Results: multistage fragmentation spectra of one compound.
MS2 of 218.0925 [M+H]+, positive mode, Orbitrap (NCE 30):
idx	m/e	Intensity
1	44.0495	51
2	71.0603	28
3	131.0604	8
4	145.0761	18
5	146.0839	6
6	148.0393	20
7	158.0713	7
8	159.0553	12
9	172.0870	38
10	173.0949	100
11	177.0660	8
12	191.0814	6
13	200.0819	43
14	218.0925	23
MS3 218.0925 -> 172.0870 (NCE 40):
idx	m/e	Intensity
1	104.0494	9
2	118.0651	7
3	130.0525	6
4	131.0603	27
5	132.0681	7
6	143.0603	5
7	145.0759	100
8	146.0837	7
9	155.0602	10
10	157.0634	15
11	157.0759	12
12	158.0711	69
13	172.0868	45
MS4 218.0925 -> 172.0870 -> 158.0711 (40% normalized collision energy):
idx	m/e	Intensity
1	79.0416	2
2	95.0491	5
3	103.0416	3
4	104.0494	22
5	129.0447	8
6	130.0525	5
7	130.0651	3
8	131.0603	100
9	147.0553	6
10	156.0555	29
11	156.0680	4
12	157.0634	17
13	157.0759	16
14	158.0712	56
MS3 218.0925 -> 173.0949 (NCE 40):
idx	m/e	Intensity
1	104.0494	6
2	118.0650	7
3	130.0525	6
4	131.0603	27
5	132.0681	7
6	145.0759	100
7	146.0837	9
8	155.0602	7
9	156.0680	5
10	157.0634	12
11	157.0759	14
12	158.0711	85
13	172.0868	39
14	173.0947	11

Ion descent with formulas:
C11H12N3O2+ -(CH2O2)-> C10H10N3+ -(CH2)-> C9H8N3+
C11H12N3O2+ -(CHO2)-> C10H11N3+
formula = C11H11N3O2
smiles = O=C(O)c1cccc(Nc2cnn(C)c2)c1
